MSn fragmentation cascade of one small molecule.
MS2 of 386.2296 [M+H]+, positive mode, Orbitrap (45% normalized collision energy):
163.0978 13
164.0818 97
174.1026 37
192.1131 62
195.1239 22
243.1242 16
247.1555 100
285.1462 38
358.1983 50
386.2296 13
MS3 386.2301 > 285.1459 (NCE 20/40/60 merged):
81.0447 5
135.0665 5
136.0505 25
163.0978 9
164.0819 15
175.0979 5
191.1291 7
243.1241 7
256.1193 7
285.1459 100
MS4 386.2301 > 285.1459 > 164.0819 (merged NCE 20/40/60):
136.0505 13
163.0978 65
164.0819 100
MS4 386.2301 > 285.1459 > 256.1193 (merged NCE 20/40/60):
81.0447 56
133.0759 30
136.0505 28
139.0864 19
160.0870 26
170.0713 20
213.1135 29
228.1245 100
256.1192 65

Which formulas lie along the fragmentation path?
C19H28N7O2+ -(C5H11NO)-> C14H17N6O+ -(C6H7N3)-> C8H10N3O+
C19H28N7O2+ -(C5H11NO)-> C14H17N6O+ -(CH3N)-> C13H14N5O+
- Which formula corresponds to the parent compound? C19H27N7O2
- Assigned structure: N(c1nccc(OCC)n1)C1CCN(c2nc(C(=O)N(C)C)nc(C)c2C)C1
